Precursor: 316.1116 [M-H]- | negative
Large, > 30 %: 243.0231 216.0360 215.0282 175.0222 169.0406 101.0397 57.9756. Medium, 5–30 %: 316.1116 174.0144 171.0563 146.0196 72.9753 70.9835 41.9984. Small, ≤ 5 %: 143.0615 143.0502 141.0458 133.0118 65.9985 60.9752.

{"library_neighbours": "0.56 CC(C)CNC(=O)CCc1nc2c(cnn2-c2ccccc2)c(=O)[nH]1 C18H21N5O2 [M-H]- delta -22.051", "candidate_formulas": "C16H19N3O2S (-2.9 ppm), C16H16FN3O3 (+4.1 ppm), C13H21Cl2N5 (+4.7 ppm); 25 CHNOPSFCl formulas within 5 ppm", "formula": "C16H19N3O2S", "smiles": "CCN(CC)C(=O)CSc1nc(=O)cc(-c2ccccc2)[nH]1", "instrument": "Orbitrap ID-X, MSn scans merged into one pseudo-MS2", "collision_energy": "NCE 20/30/40/60 merged"}
